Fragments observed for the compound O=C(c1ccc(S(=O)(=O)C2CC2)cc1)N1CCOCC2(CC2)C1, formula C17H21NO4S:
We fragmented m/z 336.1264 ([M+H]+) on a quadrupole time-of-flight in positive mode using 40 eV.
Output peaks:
mass_to_charge: [209.0270, 121.0287, 89.0060, 252.0694, 147.0678, 253.0532, 93.0338, 104.0262]
abundance: [1.00, 0.69, 0.23, 0.13, 0.09, 0.09, 0.06, 0.03]
CCS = 183.6
